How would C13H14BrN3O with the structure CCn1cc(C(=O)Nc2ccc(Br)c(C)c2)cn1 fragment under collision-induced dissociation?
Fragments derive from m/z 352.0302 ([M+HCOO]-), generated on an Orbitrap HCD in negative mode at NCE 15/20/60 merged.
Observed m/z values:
- intense (30-100%): 306.024 [C13H13BrN3O-]
- moderate (5-30%): 44.998,67.030 [C3H3N2-],78.918 [Br-],95.061 [C5H7N2-],315.972
- faint (0-5%): 183.976
